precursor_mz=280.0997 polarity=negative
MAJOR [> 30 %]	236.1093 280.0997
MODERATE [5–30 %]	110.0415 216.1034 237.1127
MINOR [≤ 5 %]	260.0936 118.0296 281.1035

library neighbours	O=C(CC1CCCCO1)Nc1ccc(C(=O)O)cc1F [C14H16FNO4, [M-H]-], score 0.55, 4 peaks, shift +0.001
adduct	[M-H]-
formula	C14H16FNO4
groups	carboxylic acid, amide, benzene ring, aryl fluoride
smiles	CC1CC(C)C(C(=O)Nc2cc(C(=O)O)ccc2F)O1
instrument	Bruker timsTOF Pro 2
collision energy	20 eV
ccs	172.2
